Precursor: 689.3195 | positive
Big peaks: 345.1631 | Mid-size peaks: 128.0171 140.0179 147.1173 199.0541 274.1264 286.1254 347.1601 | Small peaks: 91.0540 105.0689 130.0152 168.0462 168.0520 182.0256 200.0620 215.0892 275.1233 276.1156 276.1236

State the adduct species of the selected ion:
[2M+H]+
Candidate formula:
C19H24N2O2S
Label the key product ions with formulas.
345.1631 C19H25N2O2S+, 274.1264 C16H20NOS+, 147.1173 C11H15+, 140.0179 C6H6NOS+, 128.0171 C5H6NOS+
State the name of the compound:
5-(acetamidomethyl)-N-(3-methyl-3-phenylbutan-2-yl)thiophene-2-carboxamide
Report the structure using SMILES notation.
CC(=O)NCc1ccc(C(=O)NC(C)C(C)(C)c2ccccc2)s1
MS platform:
Bruker timsTOF Pro 2
Which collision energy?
40 eV
CCS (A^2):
261.1
